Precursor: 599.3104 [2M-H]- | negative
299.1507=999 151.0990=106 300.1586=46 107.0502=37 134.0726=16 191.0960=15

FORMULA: C16H20N4O2
PRECURSOR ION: C32H39N8O4-
GROUPS: amide; benzene ring; piperidine
NAME: 2-(4-methylphenoxy)-1-[4-(4H-1,2,4-triazol-3-yl)piperidin-1-yl]ethan-1-one
SMILES: Cc1ccc(OCC(=O)N2CCC(c3nnc[nH]3)CC2)cc1
INSTRUMENT: Bruker timsTOF Pro 2
COLLISION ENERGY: 40 eV
CCS: 251.0
